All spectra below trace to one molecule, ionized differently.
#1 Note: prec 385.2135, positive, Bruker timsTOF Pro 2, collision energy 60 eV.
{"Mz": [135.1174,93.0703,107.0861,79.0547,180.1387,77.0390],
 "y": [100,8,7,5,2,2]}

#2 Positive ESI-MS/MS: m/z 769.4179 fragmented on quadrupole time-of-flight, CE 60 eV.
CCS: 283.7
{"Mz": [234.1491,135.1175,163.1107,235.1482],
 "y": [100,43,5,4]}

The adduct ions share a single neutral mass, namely 384.2062 from 385.2135 as [M+H]+, 384.2053 from 769.4179 as [2M+H]+.
formula	C22H28N2O4
fragments	from the [M+H]+ precursor, 135.1174 C10H15+, 107.0861 C8H11+, 93.0703 C7H9+, 79.0547 C6H7+
name	methyl 3-{3-[(adamantan-1-yl)formamido]propanamido}benzoate
smiles	COC(=O)c1cccc(NC(=O)CCNC(=O)C23CC4CC(CC(C4)C2)C3)c1
